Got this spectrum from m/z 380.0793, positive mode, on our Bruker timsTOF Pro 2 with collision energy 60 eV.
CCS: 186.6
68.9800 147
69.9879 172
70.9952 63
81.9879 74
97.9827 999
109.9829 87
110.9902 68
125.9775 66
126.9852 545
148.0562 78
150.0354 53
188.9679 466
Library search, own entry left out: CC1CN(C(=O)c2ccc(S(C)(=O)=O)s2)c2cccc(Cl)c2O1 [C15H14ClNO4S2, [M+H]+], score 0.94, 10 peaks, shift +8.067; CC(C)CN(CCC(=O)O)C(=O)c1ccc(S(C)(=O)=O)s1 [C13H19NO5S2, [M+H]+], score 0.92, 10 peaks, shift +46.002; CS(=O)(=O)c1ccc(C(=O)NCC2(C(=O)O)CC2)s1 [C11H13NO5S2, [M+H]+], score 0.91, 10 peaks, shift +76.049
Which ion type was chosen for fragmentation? [M+H]+
Formula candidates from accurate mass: C14H15F2NO9 (+1.4 ppm), C18H18FNO3S2 (+2.1 ppm), C10H17N7O5S2 (-3.3 ppm), C20H14ClF4N (-8.1 ppm), C15H20ClFNO5P (-8.3 ppm); 145 CHNOPSFCl formulas within 10 ppm
Candidate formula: C18H18FNO3S2
Neutral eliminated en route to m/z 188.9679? C12H14FN
Annotated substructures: amide; sulfone; benzene ring; thiophene; aryl fluoride
State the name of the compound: 7'-fluoro-1'-(5-methanesulfonylthiophene-2-carbonyl)-1',2'-dihydrospiro[cyclopentane-1,3'-indole]
Annotated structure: CS(=O)(=O)c1ccc(C(=O)N2CC3(CCCC3)c3cccc(F)c32)s1
